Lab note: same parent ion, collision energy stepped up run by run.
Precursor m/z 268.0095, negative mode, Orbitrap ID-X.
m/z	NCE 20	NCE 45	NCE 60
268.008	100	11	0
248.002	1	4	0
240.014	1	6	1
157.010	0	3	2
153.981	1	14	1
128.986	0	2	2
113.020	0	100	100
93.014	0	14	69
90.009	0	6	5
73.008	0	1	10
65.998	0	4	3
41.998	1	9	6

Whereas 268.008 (C11H5ClF2N3O-) is the most intense fragment under gentle conditions, 113.020 (C6H3F2-) prevails under harsh ones.
- Ionization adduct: [M-H]-
- Fragment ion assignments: 153.981 C5HClN3O-, 113.020 C6H3F2-, 93.014 C6H2F-
- Formula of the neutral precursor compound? C11H6ClF2N3O
- Which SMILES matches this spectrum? O=C(Nc1cnc(Cl)nc1)c1ccc(F)c(F)c1
